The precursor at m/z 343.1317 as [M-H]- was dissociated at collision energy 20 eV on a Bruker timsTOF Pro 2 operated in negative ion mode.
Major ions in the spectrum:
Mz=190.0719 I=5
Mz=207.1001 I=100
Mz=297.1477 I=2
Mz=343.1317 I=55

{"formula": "C16H17FN6O2", "fragments": "207.1001 C8H11N6O-, 190.0719 C8H8N5O-", "rdbe": "11", "smiles": "Cn1ncc2c(=O)[nH]c(NCCNC(=O)Cc3ccc(F)cc3)nc21", "name": "2-(4-fluorophenyl)-N-[2-({1-methyl-4-oxo-1H,4H,5H-pyrazolo[3,4-d]pyrimidin-6-yl}amino)ethyl]acetamide"}
